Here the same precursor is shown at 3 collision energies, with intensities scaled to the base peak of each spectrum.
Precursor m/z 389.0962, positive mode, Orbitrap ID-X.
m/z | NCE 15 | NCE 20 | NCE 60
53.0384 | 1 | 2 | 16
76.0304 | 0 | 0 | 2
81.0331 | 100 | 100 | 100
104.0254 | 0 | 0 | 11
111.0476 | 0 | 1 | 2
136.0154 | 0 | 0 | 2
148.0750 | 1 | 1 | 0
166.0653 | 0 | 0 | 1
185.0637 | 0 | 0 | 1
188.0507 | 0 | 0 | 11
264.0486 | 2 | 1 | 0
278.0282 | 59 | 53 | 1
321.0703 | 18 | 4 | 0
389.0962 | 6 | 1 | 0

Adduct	[M+H]+
Fragments	321.0703 C15H14FN2O3S+, 278.0282 C13H9FNO3S+, 104.0254 C7H4O+, 81.0331 C5H5O+, 53.0384 C4H5+
Formula	C19H17FN2O4S
Smiles	CN(Cc1ccco1)C(=O)c1cccc(S(=O)(=O)Nc2ccccc2F)c1
